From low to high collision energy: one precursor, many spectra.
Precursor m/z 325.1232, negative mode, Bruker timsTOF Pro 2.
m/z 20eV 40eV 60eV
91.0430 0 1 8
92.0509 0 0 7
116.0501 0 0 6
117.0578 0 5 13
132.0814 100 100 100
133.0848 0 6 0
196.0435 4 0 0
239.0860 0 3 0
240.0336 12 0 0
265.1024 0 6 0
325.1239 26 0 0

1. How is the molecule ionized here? [M-H]-
2. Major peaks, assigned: 240.0336 C10H10NO4S-; 132.0814 C9H10N-
3. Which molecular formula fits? C15H22N2O4S
4. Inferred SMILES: CC(CC(=O)O)c1ccc(NS(=O)(=O)N2CCCC2C)cc1
5. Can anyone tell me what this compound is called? 3-(4-{[(2-methylpyrrolidin-1-yl)sulfonyl]amino}phenyl)butanoic acid
